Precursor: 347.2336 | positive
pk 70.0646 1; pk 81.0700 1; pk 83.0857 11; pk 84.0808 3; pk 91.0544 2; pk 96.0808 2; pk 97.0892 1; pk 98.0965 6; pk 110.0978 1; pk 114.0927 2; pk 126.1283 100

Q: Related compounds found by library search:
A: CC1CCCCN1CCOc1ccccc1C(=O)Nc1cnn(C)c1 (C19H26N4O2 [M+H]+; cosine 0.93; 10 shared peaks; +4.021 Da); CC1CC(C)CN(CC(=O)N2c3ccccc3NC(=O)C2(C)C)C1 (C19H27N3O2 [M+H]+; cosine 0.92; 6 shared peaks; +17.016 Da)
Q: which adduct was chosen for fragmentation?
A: [M+H]+
Q: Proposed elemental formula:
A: C20H30N2O3
Q: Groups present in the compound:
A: amide, tertiary amine, benzene ring, piperidine
Q: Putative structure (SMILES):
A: CC1CCCCN1CCOc1ccccc1C(=O)NCC1CCOC1
Q: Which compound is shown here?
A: 2-[2-(2-methylpiperidin-1-yl)ethoxy]-N-[(oxolan-3-yl)methyl]benzamide
Q: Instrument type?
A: Bruker timsTOF Pro 2
Q: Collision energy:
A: 60 eV
Q: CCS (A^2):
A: 183.1
